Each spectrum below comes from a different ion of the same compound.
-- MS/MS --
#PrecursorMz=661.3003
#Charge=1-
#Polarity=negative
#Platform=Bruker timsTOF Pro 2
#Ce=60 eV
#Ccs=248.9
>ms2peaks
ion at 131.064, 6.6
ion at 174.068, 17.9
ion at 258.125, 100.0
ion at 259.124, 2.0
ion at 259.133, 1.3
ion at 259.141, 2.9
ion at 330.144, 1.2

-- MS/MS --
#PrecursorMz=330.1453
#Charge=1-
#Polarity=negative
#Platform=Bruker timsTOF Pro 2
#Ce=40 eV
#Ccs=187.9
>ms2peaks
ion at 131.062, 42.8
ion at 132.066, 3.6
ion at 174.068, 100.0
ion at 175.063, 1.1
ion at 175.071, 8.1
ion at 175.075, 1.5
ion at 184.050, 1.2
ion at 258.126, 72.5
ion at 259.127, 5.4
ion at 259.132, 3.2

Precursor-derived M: 331.1538 from 661.3003 as [2M-H]-; 331.1526 from 330.1453 as [M-H]-.
1. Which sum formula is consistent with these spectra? C17H21N3O4
2. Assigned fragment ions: from the [M-H]- precursor, 258.126 C14H16N3O2-, 174.068 C9H8N3O-, 131.062 C8H7N2-
3. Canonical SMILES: Cn1cnc2cc(C(=O)N(CCC(=O)O)CC3CCCO3)ccc21
4. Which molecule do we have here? 3-[1-(1-methyl-1H-1,3-benzodiazol-5-yl)-N-[(oxolan-2-yl)methyl]formamido]propanoic acid
